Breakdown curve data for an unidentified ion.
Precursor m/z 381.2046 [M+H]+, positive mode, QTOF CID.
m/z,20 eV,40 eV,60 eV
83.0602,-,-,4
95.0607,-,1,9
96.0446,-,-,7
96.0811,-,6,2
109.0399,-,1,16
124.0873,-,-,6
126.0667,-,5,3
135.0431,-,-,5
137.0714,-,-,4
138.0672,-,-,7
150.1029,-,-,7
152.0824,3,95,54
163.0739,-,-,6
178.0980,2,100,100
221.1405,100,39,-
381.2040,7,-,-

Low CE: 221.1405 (C11H17N4O+) most intense. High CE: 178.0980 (C9H12N3O+) most intense.
FRAGMENTS: 221.1405 C11H17N4O+; 178.0980 C9H12N3O+; 152.0824 C7H10N3O+; 109.0399 C5H5N2O+
FORMULA: C20H24N6O2
SMILES: COc1ccnc(N2CCN(C(C)c3nc(-c4ccccc4C)no3)CC2)n1
NAME: 4-methoxy-2-(4-{1-[3-(2-methylphenyl)-1,2,4-oxadiazol-5-yl]ethyl}piperazin-1-yl)pyrimidine
